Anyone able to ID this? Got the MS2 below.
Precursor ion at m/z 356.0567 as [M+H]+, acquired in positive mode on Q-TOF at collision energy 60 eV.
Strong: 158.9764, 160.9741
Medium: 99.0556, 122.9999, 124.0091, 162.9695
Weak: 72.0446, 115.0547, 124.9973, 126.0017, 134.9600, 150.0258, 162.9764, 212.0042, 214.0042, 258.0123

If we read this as [M+H]+, the neutral should be 356.0567 - 1.0073 = 355.0494 Da.
131 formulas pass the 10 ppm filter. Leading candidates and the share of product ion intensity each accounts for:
C9H12F2N5O6P +0.3 ppm, 100%
C9H12F3N7OS2 -0.7 ppm, 100%
C15H15Cl2N3O3 +1.1 ppm, 99%
C12H14N5O4PS -2.8 ppm, 100%
Tie-break: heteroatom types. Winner C15H15Cl2N3O3 (+1.1 ppm, RDBE 9); runner-up C9H12F2N5O6P needs more element kinds.
Interpretation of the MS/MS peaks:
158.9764 C7H5Cl2+, loss of C8H11N3O3
124.0091 C7H5Cl+, loss of C8H11ClN3O3
122.9999 C7H4Cl+, loss of C8H12ClN3O3
99.0556 C4H7N2O+, loss of C11H9Cl2NO2
Annotated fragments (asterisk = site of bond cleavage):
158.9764 *Cc1ccc(Cl)c(Cl)c1
99.0556 *Nc1cc(C)on1
The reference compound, Cc1cc(NC(=O)CN(C)C(=O)Cc2ccc(Cl)c(Cl)c2)no1, has the formula C15H15Cl2N3O3.
